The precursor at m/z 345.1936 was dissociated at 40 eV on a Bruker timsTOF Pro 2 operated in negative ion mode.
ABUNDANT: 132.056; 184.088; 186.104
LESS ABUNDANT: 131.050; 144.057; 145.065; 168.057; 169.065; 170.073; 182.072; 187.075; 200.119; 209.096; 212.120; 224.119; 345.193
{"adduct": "[M-H]-", "formula": "C18H26N4O3", "fragments": "212.120 C13H14N3-, 200.119 C12H14N3-, 186.104 C11H12N3-, 184.088 C11H10N3-, 182.072 C11H8N3-, 168.057 C10H6N3-, 144.057 C8H6N3-, 132.056 C7H6N3-", "smiles": "CN(C)C(=O)COCC1CN(c2nc3ccccc3[nH]2)CC(C)(C)O1", "name": "2-{[4-(1H-1,3-benzodiazol-2-yl)-6,6-dimethylmorpholin-2-yl]methoxy}-N,N-dimethylacetamide"}
